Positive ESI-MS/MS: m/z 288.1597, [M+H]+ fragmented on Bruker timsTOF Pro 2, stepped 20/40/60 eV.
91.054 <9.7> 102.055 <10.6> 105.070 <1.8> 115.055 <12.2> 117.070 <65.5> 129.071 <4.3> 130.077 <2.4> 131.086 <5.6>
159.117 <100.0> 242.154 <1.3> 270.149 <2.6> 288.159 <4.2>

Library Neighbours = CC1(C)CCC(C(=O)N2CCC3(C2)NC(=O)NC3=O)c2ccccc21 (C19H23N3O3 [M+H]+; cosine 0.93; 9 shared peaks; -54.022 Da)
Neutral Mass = 287.1521
Formula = C17H21NO3
Smiles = C(=O)(NC1(C(=O)O)CC1)C1CCC(C)(C)c2ccccc21
